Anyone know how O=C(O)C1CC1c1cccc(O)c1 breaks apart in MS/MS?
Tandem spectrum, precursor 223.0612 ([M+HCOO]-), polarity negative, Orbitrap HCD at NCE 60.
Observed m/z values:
133.065: 100
44.998: 34
92.026: 23
131.050: 19
65.039: 10
106.042: 7
107.050: 6
108.021: 5
130.042: 5
132.057: 4
121.029: 3
117.034: 3
105.071: 3
95.014: 2
